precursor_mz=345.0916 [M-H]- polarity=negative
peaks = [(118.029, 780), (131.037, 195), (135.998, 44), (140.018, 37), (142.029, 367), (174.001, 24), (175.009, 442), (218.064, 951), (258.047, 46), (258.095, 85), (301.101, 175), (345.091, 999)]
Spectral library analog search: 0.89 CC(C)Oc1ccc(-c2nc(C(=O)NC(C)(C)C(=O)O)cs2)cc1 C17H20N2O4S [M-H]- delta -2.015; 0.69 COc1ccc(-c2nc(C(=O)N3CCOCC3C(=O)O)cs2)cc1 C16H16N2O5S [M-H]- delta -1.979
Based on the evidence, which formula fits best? C17H18N2O4S
Which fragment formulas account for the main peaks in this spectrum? 301.101 C16H17N2O2S-, 258.047 C13H10N2O2S-, 218.064 C12H12NOS-, 175.009 C9H5NOS-
Propose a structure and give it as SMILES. CC(C)Oc1ccc(-c2nc(C(=O)NC3(C(=O)O)CC3)cs2)cc1
MS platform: Bruker timsTOF Pro 2
Energy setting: stepped 20/40/60 eV
CCS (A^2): 202.8
